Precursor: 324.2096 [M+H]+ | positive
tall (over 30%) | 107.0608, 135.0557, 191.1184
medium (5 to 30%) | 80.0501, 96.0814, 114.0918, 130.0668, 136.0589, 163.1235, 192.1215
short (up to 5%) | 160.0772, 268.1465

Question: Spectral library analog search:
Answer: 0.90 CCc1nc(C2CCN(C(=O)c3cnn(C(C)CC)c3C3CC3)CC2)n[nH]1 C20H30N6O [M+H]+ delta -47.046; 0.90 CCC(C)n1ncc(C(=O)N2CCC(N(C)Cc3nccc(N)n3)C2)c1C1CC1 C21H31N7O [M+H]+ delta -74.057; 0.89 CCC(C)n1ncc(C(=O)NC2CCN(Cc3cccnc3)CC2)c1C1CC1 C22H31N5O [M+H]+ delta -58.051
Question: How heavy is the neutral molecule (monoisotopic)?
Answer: 323.2009
Question: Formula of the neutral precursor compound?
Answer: C17H26FN3O2
Question: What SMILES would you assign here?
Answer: CC(C)Cn1ncc(C(=O)N2CCCC(F)(CO)C2)c1C1CC1
Question: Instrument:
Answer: Bruker timsTOF Pro 2
Question: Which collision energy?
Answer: 40 eV
